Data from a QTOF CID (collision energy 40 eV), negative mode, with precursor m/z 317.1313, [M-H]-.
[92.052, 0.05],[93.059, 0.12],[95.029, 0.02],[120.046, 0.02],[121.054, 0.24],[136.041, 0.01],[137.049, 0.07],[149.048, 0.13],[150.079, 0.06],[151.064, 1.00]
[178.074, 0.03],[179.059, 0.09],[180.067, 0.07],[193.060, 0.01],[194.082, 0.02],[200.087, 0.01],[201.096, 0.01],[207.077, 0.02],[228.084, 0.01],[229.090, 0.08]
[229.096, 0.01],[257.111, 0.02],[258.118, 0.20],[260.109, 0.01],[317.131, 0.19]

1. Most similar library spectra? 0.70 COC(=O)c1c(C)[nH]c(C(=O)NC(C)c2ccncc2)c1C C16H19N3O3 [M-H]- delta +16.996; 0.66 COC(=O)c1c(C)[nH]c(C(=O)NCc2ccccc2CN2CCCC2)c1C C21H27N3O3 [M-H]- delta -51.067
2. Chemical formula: C17H19FN2O3
3. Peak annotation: 258.118 C15H15FN2O-; 151.064 C8H9NO2-; 121.054 C7H7NO-
4. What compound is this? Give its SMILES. COC(=O)c1c(C)[nH]c(C(=O)N(C)Cc2ccc(F)cc2)c1C
